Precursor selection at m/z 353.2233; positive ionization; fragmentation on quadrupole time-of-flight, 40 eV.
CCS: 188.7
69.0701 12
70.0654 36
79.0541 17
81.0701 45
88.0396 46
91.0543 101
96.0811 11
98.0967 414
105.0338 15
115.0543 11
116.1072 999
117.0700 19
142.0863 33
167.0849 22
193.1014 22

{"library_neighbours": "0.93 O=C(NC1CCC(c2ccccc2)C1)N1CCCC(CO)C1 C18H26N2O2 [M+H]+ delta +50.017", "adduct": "[M+H]+", "candidate_formulas": "C13H30FN6O2P (+2.4 ppm), C22H28N2O2 (+2.7 ppm), C19H32ClF3 (+4.4 ppm), C14H32N4O4S (+4.5 ppm), C15H25FN8O (+7.1 ppm); 30 CHNOPSFCl formulas within 10 ppm", "formula": "C22H28N2O2", "precursor_ion": "C22H29N2O2+", "fragments": "116.1072 C6H14NO+; 98.0967 C6H12N+; 91.0543 C7H7+; 81.0701 C6H9+; 70.0654 C4H8N+", "name": "N-(3,3-diphenylpropyl)-3-(hydroxymethyl)piperidine-1-carboxamide", "smiles": "O=C(NCCC(c1ccccc1)c1ccccc1)N1CCCC(CO)C1"}
